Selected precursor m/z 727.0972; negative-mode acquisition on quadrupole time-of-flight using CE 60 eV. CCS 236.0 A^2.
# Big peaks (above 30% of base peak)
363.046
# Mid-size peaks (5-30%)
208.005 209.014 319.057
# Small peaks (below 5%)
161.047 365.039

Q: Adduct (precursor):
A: [2M-H]-
Q: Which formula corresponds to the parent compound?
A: C16H13FN2O5S
Q: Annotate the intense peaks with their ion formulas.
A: 363.046 C16H12FN2O5S-
Q: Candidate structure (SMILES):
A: O=C1CCc2cc(S(=O)(=O)Nc3cc(C(=O)O)ccc3F)ccc2N1
Q: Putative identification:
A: 4-fluoro-3-(2-oxo-1,2,3,4-tetrahydroquinoline-6-sulfonamido)benzoic acid
